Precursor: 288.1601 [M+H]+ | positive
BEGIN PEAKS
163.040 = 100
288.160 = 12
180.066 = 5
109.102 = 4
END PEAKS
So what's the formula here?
C17H21NO3
What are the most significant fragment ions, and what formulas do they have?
180.066 C9H10NO3+, 163.040 C9H7O3+, 109.102 C8H13+
How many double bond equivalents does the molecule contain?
8
What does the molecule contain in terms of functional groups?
carboxylic acid, amide, benzene ring
Annotation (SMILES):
C=C1CCC(CNC(=O)c2cccc(CC(=O)O)c2)CC1
Identified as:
2-(3-{[(4-methylidenecyclohexyl)methyl]carbamoyl}phenyl)acetic acid
Instrument:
Bruker timsTOF Pro 2
Energy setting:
20 eV
CCS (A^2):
172.3
